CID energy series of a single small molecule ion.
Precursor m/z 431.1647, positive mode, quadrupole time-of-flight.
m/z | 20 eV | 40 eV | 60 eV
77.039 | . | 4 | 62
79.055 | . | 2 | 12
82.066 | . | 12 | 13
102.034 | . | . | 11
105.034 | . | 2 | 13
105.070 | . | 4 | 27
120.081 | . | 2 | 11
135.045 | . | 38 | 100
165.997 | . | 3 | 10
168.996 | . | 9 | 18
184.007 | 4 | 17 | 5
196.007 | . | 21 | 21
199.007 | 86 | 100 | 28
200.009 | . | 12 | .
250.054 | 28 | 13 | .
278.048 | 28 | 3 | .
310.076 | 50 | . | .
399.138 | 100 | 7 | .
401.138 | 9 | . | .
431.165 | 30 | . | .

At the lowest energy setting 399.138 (C21H23N2O4S+) is the base peak; at the highest, 135.045 (C8H7O2+) is.
{"adduct": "[M+H]+", "fragments": "399.138 C21H23N2O4S+, 310.076 C14H16NO5S+, 278.048 C13H12NO4S+, 250.054 C12H12NO3S+, 199.007 C8H7O4S+, 196.007 C8H6NO3S+, 184.007 C7H6NO3S+, 168.996 C7H5O3S+", "formula": "C22H26N2O5S", "smiles": "COC(=O)c1ccccc1S(=O)(=O)N1CCC(C(=O)Nc2cc(C)ccc2C)CC1", "name": "methyl 2-({4-[(2,5-dimethylphenyl)carbamoyl]piperidin-1-yl}sulfonyl)benzoate"}
